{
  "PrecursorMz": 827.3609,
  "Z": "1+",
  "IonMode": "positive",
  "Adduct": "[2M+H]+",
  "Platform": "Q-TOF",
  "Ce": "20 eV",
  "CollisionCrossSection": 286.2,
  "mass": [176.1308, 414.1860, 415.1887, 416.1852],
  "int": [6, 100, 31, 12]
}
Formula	C22H27N3O3S
Precursor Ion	C44H55N6O6S2+
Groups	amide, aniline nitrogen, sulfonamide, benzene ring
Smiles	CC(=O)N1CCCc2cc(S(=O)(=O)N3c4ccccc4N(C)CCC3C)ccc21
